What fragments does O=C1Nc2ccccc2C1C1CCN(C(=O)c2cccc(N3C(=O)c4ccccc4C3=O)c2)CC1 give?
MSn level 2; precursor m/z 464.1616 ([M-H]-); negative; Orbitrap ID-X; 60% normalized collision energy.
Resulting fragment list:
  131.0371=100
  132.0449=30
  186.0919=22
  158.0606=18
  170.0606=6
  171.0685=5
  146.0242=5
  41.9981=4
